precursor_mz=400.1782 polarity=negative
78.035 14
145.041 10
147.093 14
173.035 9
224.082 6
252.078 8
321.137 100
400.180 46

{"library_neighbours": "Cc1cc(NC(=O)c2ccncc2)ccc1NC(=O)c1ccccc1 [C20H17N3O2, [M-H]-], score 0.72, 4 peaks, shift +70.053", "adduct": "[M-H]-", "neutral_mass": "401.1852", "candidate_formulas": "C23H23N5O2 (+0.8 ppm), C15H27N7O4S (+2.4 ppm), C15H28ClN9S (-5.5 ppm), C16H28N5O5P (+6.7 ppm), C15H32NO9P (+10.0 ppm); 82 CHNOPSFCl formulas within 10 ppm", "formula": "C23H23N5O2", "fragments": "321.137 C18H17N4O2-; 252.078 C14H10N3O2-; 224.082 C13H10N3O-; 173.035 C9H5N2O2-; 147.093 C9H11N2-; 145.041 C8H5N2O-; 78.035 C5H4N-", "smiles": "O=C(NCc1cccc(NC(=O)c2ccncc2)c1)c1ccc(NCC2CC2)nc1", "name": "6-[(cyclopropylmethyl)amino]-N-{[3-(pyridine-4-amido)phenyl]methyl}pyridine-3-carboxamide", "instrument": "Bruker timsTOF Pro 2", "collision_energy": "40 eV", "ccs": "210.3"}
